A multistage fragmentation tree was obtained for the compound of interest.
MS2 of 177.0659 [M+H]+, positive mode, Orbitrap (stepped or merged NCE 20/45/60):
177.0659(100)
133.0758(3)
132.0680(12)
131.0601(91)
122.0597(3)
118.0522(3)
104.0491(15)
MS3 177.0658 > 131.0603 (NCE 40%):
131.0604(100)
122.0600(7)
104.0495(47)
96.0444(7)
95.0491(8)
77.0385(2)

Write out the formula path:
C9H9N2O2+ -(CH2O2)-> C8H7N2+
1. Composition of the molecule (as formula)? C9H8N2O2
2. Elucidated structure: O=C(O)Cc1c[nH]c2ncccc12
